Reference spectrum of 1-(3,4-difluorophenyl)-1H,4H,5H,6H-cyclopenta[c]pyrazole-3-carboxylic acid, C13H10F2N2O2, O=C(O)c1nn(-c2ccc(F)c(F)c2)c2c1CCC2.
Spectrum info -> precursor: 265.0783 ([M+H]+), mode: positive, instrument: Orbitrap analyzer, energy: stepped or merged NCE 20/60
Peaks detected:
53.038 86
80.049 33
140.030 28
141.026 56
153.038 494
191.041 47 C10H5F2N2+
247.068 59 C13H9F2N2O+
265.078 999 C13H11F2N2O2+
